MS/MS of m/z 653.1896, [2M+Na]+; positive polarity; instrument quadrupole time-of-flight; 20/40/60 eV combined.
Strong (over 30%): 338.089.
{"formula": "C14H13F4N3O"}
